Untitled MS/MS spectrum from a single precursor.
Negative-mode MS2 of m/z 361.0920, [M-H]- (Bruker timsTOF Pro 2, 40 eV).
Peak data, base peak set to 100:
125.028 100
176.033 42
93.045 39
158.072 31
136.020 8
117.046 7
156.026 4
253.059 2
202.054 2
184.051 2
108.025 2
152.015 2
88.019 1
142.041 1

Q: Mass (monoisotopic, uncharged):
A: 362.0991
Q: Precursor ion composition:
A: C17H12F3N4O2-
Q: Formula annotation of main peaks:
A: 176.033 C7H5F3NO-, 158.072 C9H8N3-, 93.045 C5H5N2-
Q: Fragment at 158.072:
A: C9H8N3-
Q: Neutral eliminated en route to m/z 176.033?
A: C10H7N3O
Q: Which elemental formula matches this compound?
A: C17H13F3N4O2
Q: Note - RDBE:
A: 12
Q: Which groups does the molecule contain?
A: amide; benzene ring; pyridine; pyrazole; aryl fluoride
Q: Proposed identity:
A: N-[4-(difluoromethoxy)-3-fluorophenyl]-5-methyl-1-(pyridin-2-yl)-1H-pyrazole-4-carboxamide
Q: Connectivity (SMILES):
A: FC(F)Oc1ccc(NC(=O)c2cnn(-c3ccccn3)c2C)cc1F
